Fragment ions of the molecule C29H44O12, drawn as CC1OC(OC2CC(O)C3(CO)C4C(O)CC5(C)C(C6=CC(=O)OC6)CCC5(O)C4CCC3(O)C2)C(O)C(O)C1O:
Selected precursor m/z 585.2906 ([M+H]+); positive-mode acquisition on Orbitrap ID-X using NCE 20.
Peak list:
71.049  19 (C4H7O+)
83.049  31 (C5H7O+)
85.028  49 (C4H5O2+)
111.044  33 (C6H7O2+)
129.055  88 (C6H9O3+)
147.066  10 (C6H11O4+)
157.101  100 (C12H13+)
319.170  34
337.181  64
339.195  11 (C22H27O3+)
349.181  24
355.191  57 (C22H27O4+)
367.191  51 (C23H27O4+)
373.202  40 (C22H29O5+)
385.202  57 (C23H29O5+)
403.213  37 (C23H31O6+)
